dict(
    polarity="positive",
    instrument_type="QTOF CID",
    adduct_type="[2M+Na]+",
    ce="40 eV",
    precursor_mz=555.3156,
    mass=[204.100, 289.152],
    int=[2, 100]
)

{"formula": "C14H22N2O3", "smiles": "CC(C)NC(=O)N(Cc1ccco1)CC1CCCO1"}
